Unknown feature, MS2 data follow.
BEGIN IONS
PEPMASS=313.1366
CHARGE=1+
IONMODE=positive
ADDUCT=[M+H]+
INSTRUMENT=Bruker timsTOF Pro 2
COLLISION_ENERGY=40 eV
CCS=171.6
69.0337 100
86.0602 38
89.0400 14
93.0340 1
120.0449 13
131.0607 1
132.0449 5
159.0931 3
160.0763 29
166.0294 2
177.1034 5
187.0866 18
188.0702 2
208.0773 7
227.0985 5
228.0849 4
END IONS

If [M+H]+ is correct, the neutral compound is 313.1366 - 1.0073 = 312.1293 Da.
Taking C15H18F2N2O3 from the 40 candidates at 10 ppm (+2.5 ppm error, RDBE 7).
Reading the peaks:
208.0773 C11H11FNO2+, loss of C4H8FNO
187.0866 C11H11N2O+, loss of C4H8F2O2
120.0449 C7H6NO+, loss of C8H13F2NO2
86.0602 C4H8NO+, loss of C11H11F2NO2
69.0337 C4H5O+, loss of C11H14F2N2O2
What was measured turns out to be O=C(CCCNC(=O)C1CC1)Nc1ccccc1OC(F)F, i.e. C15H18F2N2O3.
